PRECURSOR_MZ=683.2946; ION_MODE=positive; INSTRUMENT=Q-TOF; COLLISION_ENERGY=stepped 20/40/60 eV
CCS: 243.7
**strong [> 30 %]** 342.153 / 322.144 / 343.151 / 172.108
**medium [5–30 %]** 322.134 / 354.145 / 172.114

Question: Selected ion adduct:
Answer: [2M+H]+
Question: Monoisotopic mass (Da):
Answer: 341.1439
Question: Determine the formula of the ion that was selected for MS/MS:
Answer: C34H43F4N2O8+
Question: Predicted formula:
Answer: C17H21F2NO4
Question: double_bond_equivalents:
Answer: 7
Question: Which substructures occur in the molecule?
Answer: amide; methoxy; benzene ring; pyrrolidine
Question: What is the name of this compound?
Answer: 2-[2-(difluoromethoxy)-3-methoxybenzoyl]-7-oxa-2-azaspiro[4.5]decane
Question: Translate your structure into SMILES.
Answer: C1N(C(=O)c2cccc(OC)c2OC(F)F)CCC12CCCOC2
